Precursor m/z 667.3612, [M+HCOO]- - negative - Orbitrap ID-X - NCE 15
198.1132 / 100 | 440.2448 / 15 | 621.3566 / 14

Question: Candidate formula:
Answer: C36H50N2O7
Question: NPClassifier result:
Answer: Polyketides; Macrolides
Question: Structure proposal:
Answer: COC1C=CC=CC=CCC(OC(=O)C(C)NC(=O)C2CCCCC2)C(C)C(O)C(C)=CCCc2cc(O)cc(c2)NC(=O)C1
Question: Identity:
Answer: Trienomycin A
Question: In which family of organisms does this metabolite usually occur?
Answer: Streptomycetaceae
